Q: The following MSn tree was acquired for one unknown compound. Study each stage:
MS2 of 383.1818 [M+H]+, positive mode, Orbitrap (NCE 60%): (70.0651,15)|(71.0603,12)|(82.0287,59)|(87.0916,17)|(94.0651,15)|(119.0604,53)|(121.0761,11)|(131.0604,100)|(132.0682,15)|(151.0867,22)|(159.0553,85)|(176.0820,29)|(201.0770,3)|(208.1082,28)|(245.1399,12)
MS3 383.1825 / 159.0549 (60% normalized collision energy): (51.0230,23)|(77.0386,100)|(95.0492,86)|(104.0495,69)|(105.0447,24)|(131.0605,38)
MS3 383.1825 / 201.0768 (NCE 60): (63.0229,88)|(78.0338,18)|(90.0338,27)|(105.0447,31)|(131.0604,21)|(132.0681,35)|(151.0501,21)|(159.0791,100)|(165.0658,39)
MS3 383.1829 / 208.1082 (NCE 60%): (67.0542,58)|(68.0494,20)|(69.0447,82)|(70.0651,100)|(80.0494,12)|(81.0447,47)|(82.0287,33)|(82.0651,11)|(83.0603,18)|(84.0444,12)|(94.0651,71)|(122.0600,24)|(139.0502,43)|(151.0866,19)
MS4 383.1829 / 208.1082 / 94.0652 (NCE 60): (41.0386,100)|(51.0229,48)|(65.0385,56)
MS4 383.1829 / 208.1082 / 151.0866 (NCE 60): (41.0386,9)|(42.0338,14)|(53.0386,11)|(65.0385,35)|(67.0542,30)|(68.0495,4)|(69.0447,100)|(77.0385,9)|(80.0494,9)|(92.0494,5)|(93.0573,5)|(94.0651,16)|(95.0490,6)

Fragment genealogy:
C19H23N6O3+, minus C10H16N4O2 gives C9H7N2O+
C19H23N6O3+, minus C9H14N2O2 gives C10H9N4O+
C19H23N6O3+, minus C9H9N3O gives C10H14N3O2+, minus C4H6N2O2 gives C6H8N+
C19H23N6O3+, minus C9H9N3O gives C10H14N3O2+, minus C2H3NO gives C8H11N2O+
Formula	C19H22N6O3
Smiles	Cn1c(N2CCC(NC(=O)Cn3cnc4ccccc43)C2)cc(=O)n(C)c1=O
